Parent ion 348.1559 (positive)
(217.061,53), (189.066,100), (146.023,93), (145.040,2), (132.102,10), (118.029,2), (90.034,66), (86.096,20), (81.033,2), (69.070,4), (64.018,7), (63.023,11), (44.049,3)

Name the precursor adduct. [M+H]+
So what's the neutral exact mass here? 347.1481
Formula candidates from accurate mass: C23H19F2N (+0.2 ppm), C13H17F4N7 (+1.3 ppm), C17H21N3O5 (+1.4 ppm), C14H22FN3O6 (-1.8 ppm), C14H25ClF3NO3 (+3.2 ppm); 29 CHNOPSFCl formulas within 5 ppm
What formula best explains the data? C17H21N3O5
What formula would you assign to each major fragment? 217.061 C11H9N2O3+, 189.066 C10H9N2O2+, 146.023 C8H4NO2+
Is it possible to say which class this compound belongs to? Carboxylic acids and derivatives
Functional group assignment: carboxylic acid; amide; benzene ring; pyrimidine
Any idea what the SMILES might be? CCC(C)C(NC(=O)C(C)n1c(=O)[nH]c2ccccc2c1=O)C(=O)O
What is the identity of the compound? EiM07-17663
Instrument: Orbitrap ID-X, MSn scans merged into one pseudo-MS2
CE: NCE 15/20/40/60 merged
